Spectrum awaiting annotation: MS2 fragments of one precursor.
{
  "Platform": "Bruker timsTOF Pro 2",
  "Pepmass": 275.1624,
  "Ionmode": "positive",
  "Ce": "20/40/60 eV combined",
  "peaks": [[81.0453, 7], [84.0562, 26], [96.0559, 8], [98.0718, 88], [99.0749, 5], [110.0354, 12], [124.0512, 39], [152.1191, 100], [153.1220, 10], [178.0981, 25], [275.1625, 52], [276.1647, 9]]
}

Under [M+H]+, neutral M equals 275.1624 - 1.0073 = 274.1551 Da.
Candidate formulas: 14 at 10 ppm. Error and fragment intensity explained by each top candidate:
C10H19FN6O2 -0.8 ppm, 93%
C15H21F3O +2.5 ppm, 91%
C13H18N6O +3.3 ppm, 93%
C17H22O3 -6.5 ppm, 91%
C12H22N2O5 +8.2 ppm, 85%
Equal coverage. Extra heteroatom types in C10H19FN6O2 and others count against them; C13H18N6O stands (+3.3 ppm, RDBE 8).
What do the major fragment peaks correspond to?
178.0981 C9H12N3O+, loss of C4H7N3
152.1191 C8H14N3+, loss of C5H5N3O
124.0512 C5H6N3O+, loss of C8H13N3
110.0354 C4H4N3O+, loss of C9H15N3
98.0718 C4H8N3+, loss of C9H11N3O
96.0559 C4H6N3+, loss of C9H13N3O
84.0562 C3H6N3+, loss of C10H13N3O
With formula C13H18N6O, the structure that explains the spectrum is Cn1ccc(NC(=O)Nc2cc(C3CCCC3)[nH]n2)n1.
